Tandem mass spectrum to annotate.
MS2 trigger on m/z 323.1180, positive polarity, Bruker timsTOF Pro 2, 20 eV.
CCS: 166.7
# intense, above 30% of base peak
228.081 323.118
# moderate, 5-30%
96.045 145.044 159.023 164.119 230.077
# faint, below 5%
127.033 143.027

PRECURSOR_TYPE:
[M+H]+
Determine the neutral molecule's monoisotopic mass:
322.1100
The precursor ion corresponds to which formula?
C14H19N4O3S+
Give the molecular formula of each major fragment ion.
228.081 C9H14N3O2S+, 143.027 C5H7N2OS+, 96.045 C5H6NO+
State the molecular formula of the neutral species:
C14H18N4O3S
What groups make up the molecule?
sulfonamide, pyridine, pyrrolidine, imidazole
Any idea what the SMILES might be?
Cc1nc(S(=O)(=O)N2CCC(Oc3cccnc3)C2)cn1C
